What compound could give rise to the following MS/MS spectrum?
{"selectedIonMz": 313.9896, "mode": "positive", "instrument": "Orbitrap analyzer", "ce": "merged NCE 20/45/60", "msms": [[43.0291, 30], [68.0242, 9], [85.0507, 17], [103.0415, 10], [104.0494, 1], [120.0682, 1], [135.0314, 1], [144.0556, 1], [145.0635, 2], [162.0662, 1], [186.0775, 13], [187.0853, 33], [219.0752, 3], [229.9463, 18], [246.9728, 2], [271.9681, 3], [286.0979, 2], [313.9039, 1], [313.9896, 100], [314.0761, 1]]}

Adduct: [M+H]+
Formula: C9H8IN5
Smiles: Nc1nc(N)nc(-c2ccc(I)cc2)n1
